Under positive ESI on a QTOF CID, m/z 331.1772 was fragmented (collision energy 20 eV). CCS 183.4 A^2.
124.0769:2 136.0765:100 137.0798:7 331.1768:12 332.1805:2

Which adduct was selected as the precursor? [M+H]+. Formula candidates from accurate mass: C17H22N4O3 (+2.2 ppm), C14H29ClF2N2S (-2.7 ppm), C17H25ClF2N2 (+7.5 ppm), C15H21F3N4O (+9.6 ppm); 39 CHNOPSFCl formulas within 10 ppm. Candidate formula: C17H22N4O3. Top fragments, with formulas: 136.0765 C8H10NO+. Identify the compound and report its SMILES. Cc1ccc(CNC(=O)c2n[nH]c3c2CC(C)OC3C)c(=O)n1C.
